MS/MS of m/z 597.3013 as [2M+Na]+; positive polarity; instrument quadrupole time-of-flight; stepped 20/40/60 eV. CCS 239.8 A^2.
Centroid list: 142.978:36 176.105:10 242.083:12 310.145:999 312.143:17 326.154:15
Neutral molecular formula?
C14H25NO3S
Major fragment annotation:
310.145 C14H25NNaO3S+; 142.978 C3H4NaO3S+
Structure, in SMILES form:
C1CCN(C(=O)CCS(=O)(=O)C2CCCC2)CC1C
